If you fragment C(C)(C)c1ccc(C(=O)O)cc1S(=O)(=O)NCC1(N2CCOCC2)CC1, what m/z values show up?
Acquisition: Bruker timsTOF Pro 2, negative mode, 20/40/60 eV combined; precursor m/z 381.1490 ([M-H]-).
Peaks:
381.149 100
337.160 14
219.082 90
201.071 4
64.971 9
63.963 4
Ion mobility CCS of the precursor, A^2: 191.4
